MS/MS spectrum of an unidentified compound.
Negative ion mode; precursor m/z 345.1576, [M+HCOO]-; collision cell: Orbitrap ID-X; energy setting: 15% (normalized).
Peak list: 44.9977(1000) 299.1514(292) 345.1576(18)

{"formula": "C16H20N4O2", "smiles": "Cn1cc(-c2cncc(C(=O)NC3CCC(O)CC3)c2)cn1"}
